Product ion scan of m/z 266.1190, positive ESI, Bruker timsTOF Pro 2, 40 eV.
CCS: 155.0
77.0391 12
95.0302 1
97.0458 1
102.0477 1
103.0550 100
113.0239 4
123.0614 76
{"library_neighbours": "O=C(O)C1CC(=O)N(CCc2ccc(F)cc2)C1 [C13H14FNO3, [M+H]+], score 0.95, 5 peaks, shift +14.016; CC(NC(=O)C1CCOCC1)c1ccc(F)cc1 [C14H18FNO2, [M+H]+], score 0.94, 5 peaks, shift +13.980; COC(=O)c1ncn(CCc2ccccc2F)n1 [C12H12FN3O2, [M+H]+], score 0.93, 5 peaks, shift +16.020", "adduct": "[M+H]+", "candidate_formulas": "C14H16FNO3 (+1.1 ppm), C7H16FN7OS (-1.4 ppm), C12H13F2N5 (-8.2 ppm), C7H19N7S2 (-9.9 ppm); 17 CHNOPSFCl formulas within 10 ppm", "formula": "C14H16FNO3", "precursor_ion": "C14H17FNO3+", "smiles": "CN(CCc1ccc(F)cc1)C(=O)C1CC1C(=O)O"}
